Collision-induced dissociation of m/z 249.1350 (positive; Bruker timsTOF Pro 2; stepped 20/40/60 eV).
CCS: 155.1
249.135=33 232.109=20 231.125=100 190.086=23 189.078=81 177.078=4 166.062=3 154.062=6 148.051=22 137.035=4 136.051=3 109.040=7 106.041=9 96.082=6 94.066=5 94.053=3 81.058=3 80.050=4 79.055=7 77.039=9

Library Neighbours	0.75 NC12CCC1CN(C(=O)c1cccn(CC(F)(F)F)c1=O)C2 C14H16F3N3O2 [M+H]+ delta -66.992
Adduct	[M+H]+
Candidate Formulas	C12H16N4O2 (+1.6 ppm), C12H24OS2 (+3.5 ppm), C7H17ClN8 (+5.1 ppm), C11H20O6 (+7.0 ppm); 8 CHNOPSFCl formulas within 10 ppm
Formula	C12H16N4O2
Fragments	232.109 C12H14N3O2+; 231.125 C12H15N4O+; 189.078 C9H9N4O+; 148.051 C7H6N3O+; 106.041 C5H4N3+
Rdbe	7
Name	rac-(1R,5S)-3-(6-methoxypyrimidine-4-carbonyl)-3-azabicyclo[3.2.0]heptan-1-amine
Smiles	COc1cc(C(=O)N2CC3CCC3(N)C2)ncn1
